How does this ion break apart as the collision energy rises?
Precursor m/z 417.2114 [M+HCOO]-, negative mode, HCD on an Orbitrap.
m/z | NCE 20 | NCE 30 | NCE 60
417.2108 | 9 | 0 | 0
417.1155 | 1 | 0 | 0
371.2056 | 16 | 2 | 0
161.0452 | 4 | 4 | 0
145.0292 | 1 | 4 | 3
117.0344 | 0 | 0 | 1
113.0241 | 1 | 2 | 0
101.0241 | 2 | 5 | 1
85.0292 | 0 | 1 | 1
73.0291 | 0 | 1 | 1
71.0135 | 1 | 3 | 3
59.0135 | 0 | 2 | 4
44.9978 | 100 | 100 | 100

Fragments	371.2056 C19H31O7-, 44.9978 CHO2-
Formula	C19H32O7
Class	Lipids and lipid-like molecules > Fatty Acyls > Fatty acyl glycosides
Smiles	CC1=CC(=O)CC(C)(C)C1CCC(C)OC1OC(CO)C(O)C(O)C1O
Name	3,5,5-Trimethyl-4-[3-(beta-D-glucopyranosyloxy)butyl]-2-cyclohexene-1-one
